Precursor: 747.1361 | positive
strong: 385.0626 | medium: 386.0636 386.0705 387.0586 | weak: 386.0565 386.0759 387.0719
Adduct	[2M+Na]+
Formula	C17H15FN2O4S
Precursor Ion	C34H30F2N4NaO8S2+
Rdbe	11
Instrument	Bruker timsTOF Pro 2
Collision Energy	40 eV
Ccs	246.7
